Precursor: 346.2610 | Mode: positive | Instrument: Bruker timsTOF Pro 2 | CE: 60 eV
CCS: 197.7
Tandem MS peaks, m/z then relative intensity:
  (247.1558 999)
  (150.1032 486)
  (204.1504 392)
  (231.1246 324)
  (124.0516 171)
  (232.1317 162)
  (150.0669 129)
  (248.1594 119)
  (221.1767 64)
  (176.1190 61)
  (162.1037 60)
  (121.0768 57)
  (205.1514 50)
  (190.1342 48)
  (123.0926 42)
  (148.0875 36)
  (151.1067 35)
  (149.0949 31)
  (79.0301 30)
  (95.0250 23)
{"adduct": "[M+H]+", "neutral_mass": "345.2529", "precursor_ion": "C19H32N5O+", "fragments": "247.1558 C13H19N4O+; 204.1504 C12H18N3+; 150.1032 C8H12N3+", "formula": "C19H31N5O", "rdbe": "7", "groups": "aniline nitrogen, urea, piperidine, pyrimidine", "smiles": "CC(C)c1nccc(N2CCC(NC(=O)NC3CCCCC3)CC2)n1"}
